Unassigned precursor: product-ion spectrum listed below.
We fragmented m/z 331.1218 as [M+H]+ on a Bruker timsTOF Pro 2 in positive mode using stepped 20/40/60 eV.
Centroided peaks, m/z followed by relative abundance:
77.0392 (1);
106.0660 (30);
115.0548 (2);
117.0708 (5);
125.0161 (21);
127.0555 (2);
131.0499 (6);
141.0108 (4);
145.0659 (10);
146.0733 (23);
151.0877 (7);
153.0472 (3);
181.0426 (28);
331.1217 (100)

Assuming [M+H]+, what neutral mass results? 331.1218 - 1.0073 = 330.1145 Da.
65 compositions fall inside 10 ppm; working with C18H19ClN2O2 (+3.1 ppm; RDBE 10).
Which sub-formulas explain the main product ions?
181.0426 C10H10ClO+, loss of C8H10N2O
145.0659 C10H9O+, loss of C8H11ClN2O
131.0499 C9H7O+, loss of C9H13ClN2O
125.0161 C7H6Cl+, loss of C11H14N2O2; chlorobenzyl
106.0660 C7H8N+, loss of C11H12ClNO2
Annotation: O=C(CCc1ccncc1)NC1CCCOc2cc(Cl)ccc21, C18H19ClN2O2
